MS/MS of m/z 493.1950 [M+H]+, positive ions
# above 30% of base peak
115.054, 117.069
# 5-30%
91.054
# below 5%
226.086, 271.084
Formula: C27H28N2O7
Class: Hydropyridines
Smiles: c1c(C2C(C(=O)OCC=Cc3ccccc3)=C(C)NC(C)=C2C(=O)OCCOC)cccc1[N+](=O)[O-]
Name: cilnidipine
Instrument: Orbitrap ID-X
Collision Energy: 60% (normalized)
